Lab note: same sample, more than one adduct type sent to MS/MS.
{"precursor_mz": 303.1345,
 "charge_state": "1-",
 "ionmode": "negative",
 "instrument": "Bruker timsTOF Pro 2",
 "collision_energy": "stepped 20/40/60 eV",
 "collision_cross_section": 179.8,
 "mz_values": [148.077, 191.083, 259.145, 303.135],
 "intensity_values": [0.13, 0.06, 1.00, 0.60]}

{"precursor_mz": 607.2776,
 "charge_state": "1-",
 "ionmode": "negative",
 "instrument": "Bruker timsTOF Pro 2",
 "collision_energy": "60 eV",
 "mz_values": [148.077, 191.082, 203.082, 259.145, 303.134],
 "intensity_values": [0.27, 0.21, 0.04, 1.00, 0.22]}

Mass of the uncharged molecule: 304.1418 from 303.1345 as [M-H]-, 304.1424 from 607.2776 as [2M-H]-.
{"formula": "C16H20N2O4", "fragments": "from the [2M-H]- precursor, 303.134 C16H19N2O4-; 259.145 C15H19N2O2-; 203.082 C11H11N2O2-; 191.082 C10H11N2O2-; 148.077 C9H10NO-", "name": "1-[4-(acetamidomethyl)benzoyl]-3-methylpyrrolidine-3-carboxylic acid", "smiles": "CC(=O)NCc1ccc(C(=O)N2CCC(C)(C(=O)O)C2)cc1"}
